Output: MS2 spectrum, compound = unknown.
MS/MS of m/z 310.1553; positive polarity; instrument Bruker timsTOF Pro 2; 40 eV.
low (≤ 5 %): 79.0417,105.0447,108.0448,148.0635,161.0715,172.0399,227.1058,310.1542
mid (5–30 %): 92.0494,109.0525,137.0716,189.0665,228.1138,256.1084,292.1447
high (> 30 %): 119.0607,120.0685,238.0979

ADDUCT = [M+H]+
FORMULA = C18H19N3O2
SMILES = O(CC1CC1)c1ccc(NC(=O)c2ccnc(C3CC3)n2)cc1
